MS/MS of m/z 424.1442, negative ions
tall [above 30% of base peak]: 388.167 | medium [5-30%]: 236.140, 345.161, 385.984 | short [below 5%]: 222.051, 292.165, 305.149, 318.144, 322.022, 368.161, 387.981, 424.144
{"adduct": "[M+Cl]-", "neutral_mass": "389.1762", "formula": "C17H25F2N3O5", "precursor_ion": "C17H25ClF2N3O5-", "fragments": "388.167 C17H24F2N3O5-; 345.161 C16H23F2N2O4-; 236.140 C12H18N3O2-", "smiles": "C(C)CC(CCC)C(=O)Nc1ccn(C2OC(CO)C(O)C2(F)F)c(=O)n1", "instrument": "Orbitrap ID-X", "collision_energy": "NCE 20%"}
